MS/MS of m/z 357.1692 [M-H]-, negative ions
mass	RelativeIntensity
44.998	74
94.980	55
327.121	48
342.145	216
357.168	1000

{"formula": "C21H26O5", "neutral_losses": "CH3 (a methyl radical) to 342.145", "class": "Phenylpropanoids and polyketides > Diarylheptanoids > Cyclic diarylheptanoids", "np_class": "Shikimates and Phenylpropanoids / Diarylheptanoids / Biaryl type diarylheptanoids", "groups": "phenol; alcohol; methoxy; benzene ring", "smiles": "c12cc(c(OC)c(OC)c1O)-c1cc(ccc1O)CCC(O)CCCC2", "name": "Myricanol", "instrument": "Orbitrap ID-X", "collision_energy": "20% (normalized)"}
